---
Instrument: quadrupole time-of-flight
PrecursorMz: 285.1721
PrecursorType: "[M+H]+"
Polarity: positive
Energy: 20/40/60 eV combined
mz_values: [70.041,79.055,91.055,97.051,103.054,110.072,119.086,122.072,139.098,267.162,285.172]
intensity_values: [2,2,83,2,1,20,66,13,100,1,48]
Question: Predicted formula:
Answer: C16H20N4O
Question: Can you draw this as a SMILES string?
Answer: CC(C)(C(=O)NCc1nncn1C1CC1)c1ccccc1
